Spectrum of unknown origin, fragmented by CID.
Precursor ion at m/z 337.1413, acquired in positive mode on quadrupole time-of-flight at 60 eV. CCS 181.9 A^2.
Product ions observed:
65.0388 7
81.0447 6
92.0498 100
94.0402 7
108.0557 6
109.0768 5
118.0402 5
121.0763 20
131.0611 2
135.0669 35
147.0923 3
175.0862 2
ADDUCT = [M+H]+
FORMULA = C17H16N6O2
SMILES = n1ccc(NC(=O)C2CC(=O)N(Cc3ccccn3)C2)n2nccc12
